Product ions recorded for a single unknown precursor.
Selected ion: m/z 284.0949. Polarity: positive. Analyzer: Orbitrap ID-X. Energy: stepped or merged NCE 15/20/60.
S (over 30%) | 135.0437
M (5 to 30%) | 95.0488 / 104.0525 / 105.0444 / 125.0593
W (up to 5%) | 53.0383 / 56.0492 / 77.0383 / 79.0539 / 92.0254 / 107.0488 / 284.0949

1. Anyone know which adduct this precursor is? [M+H]+
2. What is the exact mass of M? 283.0878
3. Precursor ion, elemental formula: C13H18NO4S+
4. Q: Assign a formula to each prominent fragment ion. 135.0437 C8H7O2+, 104.0525 C4H10NS+, 95.0488 C6H7O+, 92.0254 C6H4O+, 77.0383 C6H5+
5. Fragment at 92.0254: C6H4O+
6. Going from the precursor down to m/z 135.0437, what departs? C5H11NO2S
7. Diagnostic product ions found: 135.0437 = methylenedioxybenzyl or methoxybenzoyl; 77.0383 = phenyl
8. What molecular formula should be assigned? C13H17NO4S
9. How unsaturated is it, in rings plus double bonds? 6
10. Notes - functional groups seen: carboxylic acid; amide; methoxy; thioether; benzene ring
11. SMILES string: COc1ccc(C(=O)NC(CCSC)C(=O)O)cc1
